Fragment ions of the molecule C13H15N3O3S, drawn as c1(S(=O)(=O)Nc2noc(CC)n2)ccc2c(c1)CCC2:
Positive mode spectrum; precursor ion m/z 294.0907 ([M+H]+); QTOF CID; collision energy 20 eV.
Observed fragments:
Ion m/z: 294.091; 238.065; 228.114; 220.055; 181.033; 174.104; 159.092; 117.071
height: 0.96; 0.29; 0.08; 0.12; 0.26; 1.00; 0.12; 0.38
ann: C13H16N3O3S+; C10H12N3O2S+; -; C10H10N3OS+; C9H9O2S+; -; -; C9H9+
Ion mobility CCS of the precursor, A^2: 168.4
